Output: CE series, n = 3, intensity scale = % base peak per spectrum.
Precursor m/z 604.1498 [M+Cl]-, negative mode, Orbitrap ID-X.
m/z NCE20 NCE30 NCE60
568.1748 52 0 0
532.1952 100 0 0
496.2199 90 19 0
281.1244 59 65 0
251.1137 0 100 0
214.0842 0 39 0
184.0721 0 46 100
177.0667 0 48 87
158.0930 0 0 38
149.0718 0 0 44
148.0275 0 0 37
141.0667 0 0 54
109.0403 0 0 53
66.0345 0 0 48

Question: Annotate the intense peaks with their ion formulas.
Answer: 568.1748 C25H32Cl2N5O6-; 532.1952 C25H31ClN5O6-; 496.2199 C25H30N5O6-
Question: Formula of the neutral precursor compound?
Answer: C25H33Cl2N5O6
Question: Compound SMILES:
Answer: CCC1NC(=O)C2C(Cl)C(Cl)CN2C(=O)C(CC)NC(=O)CC(c2ccccc2)NC(=O)C(CO)NC1=O
Question: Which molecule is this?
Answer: actinc
